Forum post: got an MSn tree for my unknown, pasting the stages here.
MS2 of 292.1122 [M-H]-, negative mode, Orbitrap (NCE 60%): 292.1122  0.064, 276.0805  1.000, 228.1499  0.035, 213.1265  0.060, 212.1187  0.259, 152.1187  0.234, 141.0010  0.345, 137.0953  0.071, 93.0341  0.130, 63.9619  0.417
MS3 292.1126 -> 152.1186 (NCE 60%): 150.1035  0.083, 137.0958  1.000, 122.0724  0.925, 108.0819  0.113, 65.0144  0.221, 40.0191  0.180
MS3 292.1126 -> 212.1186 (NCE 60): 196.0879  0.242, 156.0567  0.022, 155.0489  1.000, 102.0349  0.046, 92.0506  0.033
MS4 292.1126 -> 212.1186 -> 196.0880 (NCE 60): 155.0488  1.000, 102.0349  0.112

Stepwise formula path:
C14H18N3O2S- -(C6H4O2S)-> C8H14N3-
Formula: C14H19N3O2S
Smiles: Cn1nc(C(C)(C)C)cc1NS(=O)(=O)c1ccccc1
